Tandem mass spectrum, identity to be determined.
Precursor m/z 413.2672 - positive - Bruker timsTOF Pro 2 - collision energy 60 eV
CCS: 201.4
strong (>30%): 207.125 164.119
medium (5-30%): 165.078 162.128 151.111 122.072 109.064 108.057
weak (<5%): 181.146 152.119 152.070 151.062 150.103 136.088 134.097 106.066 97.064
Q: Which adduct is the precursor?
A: [M+H]+
Q: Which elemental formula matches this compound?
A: C22H32N6O2
Q: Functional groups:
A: amide, urea, benzene ring
Q: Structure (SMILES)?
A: N(CCc1nnc2n1CCCCC2)C(=O)NC(C(=O)N(CC)CC)c1ccccc1
